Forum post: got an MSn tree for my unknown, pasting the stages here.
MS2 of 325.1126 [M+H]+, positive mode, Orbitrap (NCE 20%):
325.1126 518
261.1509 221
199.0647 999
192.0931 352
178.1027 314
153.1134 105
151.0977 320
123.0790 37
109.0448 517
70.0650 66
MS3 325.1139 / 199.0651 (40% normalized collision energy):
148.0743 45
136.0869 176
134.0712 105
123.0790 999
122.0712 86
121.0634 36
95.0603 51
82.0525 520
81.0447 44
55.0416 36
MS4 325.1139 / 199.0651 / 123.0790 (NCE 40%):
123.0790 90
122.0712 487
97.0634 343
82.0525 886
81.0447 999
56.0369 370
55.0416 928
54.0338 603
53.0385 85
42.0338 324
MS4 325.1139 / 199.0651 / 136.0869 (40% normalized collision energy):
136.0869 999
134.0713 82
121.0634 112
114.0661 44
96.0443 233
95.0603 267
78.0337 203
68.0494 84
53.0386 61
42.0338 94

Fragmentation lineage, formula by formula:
C14H18FN4O2S+, minus C7H7FO gives C7H11N4OS+, minus CH2NOS gives C6H9N3+
C14H18FN4O2S+, minus C7H7FO gives C7H11N4OS+, minus HNOS gives C7H10N3+
Q: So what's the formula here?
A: C14H17FN4O2S
Q: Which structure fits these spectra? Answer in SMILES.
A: Cc1nc(C2CCCN2S(=O)(=O)Cc2cccc(F)c2)n[nH]1
Q: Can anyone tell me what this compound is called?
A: 3-{1-[(3-FLUOROPHENYL)METHANESULFONYL]PYRROLIDIN-2-YL}-5-METHYL-4H-1,2,4-TRIAZOLE
